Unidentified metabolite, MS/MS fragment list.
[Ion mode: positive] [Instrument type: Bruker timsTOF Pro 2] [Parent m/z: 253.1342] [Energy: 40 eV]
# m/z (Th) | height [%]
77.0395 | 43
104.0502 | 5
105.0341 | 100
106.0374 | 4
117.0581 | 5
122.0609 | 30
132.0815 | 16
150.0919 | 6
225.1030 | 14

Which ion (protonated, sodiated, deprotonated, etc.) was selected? [M+H]+. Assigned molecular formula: C16H16N2O. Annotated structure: O=C(Nc1ccc2c(c1)NCCC2)c1ccccc1.
